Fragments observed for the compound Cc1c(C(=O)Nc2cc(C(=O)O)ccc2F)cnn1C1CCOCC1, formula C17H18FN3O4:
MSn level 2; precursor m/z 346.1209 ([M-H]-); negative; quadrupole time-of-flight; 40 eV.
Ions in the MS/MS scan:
80.0509	3
81.0464	60
106.0412	3
108.0467	2
110.0416	34
135.0926	9
197.0601	7
198.0675	100
218.0744	67
224.0816	2
225.1035	16
241.0489	6
242.0584	36
268.0716	6
